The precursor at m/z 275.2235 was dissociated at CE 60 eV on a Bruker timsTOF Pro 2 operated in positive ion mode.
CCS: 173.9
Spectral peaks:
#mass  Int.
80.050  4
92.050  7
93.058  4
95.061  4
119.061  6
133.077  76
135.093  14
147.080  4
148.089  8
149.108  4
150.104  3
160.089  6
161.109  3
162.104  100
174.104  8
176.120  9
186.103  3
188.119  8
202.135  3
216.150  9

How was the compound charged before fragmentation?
[M+H]+
How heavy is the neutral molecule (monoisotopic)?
274.2157
Deduce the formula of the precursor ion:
C16H27N4+
Assigned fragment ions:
162.104 C9H12N3+; 135.093 C8H11N2+; 133.077 C8H9N2+
Calculated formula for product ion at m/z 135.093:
C8H11N2+
What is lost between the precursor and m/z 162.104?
C7H15N
Which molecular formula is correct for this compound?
C16H26N4
Total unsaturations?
6
Notes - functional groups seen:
secondary amine, aniline nitrogen, piperidine, pyrimidine
What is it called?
1-(2-cyclopropyl-6-methylpyrimidin-4-yl)-N-(propan-2-yl)piperidin-4-amine
Write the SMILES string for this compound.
CC(C)NC1CCN(c2cc(C)nc(C3CC3)n2)CC1
